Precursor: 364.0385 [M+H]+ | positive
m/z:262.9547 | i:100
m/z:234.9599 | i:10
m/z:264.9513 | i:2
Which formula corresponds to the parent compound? C15H13ClF3NO2S
Exercise: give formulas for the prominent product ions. 262.9547 C10H3ClF3OS+, 234.9599 C9H3ClF3S+
Please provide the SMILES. CC1(O)CCN(C(=O)c2sc3cc(C(F)(F)F)ccc3c2Cl)C1
Instrument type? Bruker timsTOF Pro 2
Which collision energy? 40 eV
Collision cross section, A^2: 176.4
